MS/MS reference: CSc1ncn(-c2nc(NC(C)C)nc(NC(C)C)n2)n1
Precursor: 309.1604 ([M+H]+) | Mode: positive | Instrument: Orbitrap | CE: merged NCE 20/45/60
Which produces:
[[43.0289, 5] / [68.0240, 25] / [86.0345, 2] / [89.0164, 9] / [110.0458, 15] / [110.0709, 5] / [116.0273, 4] / [128.0563, 4] / [137.0567, 22] / [152.0676, 9] / [152.0927, 6] / [156.0334, 2] / [158.0491, 5] / [183.0446, 18] / [194.1148, 3] / [198.0555, 7] / [208.0399, 9] / [225.0665, 27] / [267.1135, 22] / [309.1606, 100]]
